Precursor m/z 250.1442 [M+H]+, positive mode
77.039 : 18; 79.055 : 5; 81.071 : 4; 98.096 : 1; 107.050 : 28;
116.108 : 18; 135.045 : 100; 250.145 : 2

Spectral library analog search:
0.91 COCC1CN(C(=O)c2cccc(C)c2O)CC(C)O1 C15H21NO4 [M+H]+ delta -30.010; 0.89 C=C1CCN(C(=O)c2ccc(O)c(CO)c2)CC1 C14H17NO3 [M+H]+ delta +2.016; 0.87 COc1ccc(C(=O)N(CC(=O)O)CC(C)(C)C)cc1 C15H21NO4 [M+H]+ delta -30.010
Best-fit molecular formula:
C14H19NO3
Which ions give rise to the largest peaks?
135.045 C8H7O2+; 116.108 C6H14NO+; 107.050 C7H7O+; 79.055 C6H7+; 77.039 C6H5+
Peaks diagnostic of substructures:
77.039 = phenyl
2D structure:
Cc1cc(O)ccc1C(=O)NC1CCCC1CO
Which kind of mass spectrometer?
Bruker timsTOF Pro 2
CE:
stepped 20/40/60 eV
Collision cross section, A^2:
158.3
